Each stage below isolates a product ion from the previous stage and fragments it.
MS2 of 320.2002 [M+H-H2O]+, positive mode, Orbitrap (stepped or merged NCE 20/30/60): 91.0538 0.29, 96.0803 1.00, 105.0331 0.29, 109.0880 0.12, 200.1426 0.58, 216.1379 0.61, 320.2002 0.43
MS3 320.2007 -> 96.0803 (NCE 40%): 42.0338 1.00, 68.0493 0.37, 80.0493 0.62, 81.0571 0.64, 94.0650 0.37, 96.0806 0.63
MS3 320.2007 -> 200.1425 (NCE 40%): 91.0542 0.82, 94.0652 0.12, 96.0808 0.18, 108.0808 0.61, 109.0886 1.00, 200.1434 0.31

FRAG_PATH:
C22H26NO+ -(C16H16O)-> C6H10N+
C22H26NO+ -(C8H8O)-> C14H18N+
FORMULA: C22H27NO2
NP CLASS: Alkaloids; Lysine alkaloids
NAME: lobeline
SMILES: CN1C(CC(=O)c2ccccc2)CCCC1CC(O)c1ccccc1
MAIN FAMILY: Campanulaceae
